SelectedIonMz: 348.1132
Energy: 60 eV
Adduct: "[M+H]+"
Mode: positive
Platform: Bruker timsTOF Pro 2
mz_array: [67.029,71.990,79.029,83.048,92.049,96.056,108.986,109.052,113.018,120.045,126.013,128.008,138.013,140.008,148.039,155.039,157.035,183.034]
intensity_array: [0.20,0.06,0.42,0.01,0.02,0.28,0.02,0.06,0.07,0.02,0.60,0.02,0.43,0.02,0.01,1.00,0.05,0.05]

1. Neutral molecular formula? C15H17N5O3S
2. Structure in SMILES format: Nc1cc(N)nc(SCC(=O)Nc2ccc3c(c2)OCCCO3)n1
